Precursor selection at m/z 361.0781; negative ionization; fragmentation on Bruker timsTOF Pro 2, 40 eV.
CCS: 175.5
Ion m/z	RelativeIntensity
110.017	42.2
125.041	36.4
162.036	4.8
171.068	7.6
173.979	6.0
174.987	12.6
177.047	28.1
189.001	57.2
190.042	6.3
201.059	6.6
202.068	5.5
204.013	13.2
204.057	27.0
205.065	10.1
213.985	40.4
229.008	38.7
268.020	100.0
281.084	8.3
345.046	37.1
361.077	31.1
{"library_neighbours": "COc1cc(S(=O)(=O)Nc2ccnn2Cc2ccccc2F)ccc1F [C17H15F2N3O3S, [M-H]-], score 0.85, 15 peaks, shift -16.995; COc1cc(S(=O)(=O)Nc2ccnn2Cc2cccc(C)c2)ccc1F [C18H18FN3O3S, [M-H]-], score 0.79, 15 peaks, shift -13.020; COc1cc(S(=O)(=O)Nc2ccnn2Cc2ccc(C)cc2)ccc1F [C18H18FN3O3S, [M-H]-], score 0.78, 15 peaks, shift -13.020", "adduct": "[M-H]-", "candidate_formulas": "C11H18F3N2O6P (-0.2 ppm), C16H15FN4O3S (+1.3 ppm), C11H15F5N4O2S (+4.9 ppm), C9H20Cl2N6O5 (-5.1 ppm), C11H19ClF3N4O2P (-9.0 ppm); 132 CHNOPSFCl formulas within 10 ppm", "formula": "C16H15FN4O3S", "smiles": "COc1cc(S(=O)(=O)Nc2ccnn2Cc2ccccn2)ccc1F"}
